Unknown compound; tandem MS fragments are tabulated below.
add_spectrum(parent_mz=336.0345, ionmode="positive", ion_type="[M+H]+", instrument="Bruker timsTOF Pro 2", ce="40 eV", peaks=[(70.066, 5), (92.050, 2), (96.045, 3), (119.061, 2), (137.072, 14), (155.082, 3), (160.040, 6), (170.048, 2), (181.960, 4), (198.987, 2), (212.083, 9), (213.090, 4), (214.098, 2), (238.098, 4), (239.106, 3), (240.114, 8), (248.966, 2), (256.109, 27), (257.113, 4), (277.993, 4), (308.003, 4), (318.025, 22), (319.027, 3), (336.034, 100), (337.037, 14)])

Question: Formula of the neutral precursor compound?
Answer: C14H14BrN3O2
Question: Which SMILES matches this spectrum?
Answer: OC1CCN(c2cc(Oc3ccccc3Br)ncn2)C1
Question: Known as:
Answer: (3S)-1-[6-(2-bromophenoxy)pyrimidin-4-yl]pyrrolidin-3-ol
